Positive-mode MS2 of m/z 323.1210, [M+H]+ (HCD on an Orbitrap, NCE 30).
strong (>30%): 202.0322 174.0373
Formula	C19H18N2OS
Fragments	202.0322 C11H8NOS+; 174.0373 C10H8NS+
Groups	amide, thioether, benzene ring, pyridine
Smiles	Cc1cccc(C)c1NC(=O)CSc1cccc2cccnc12
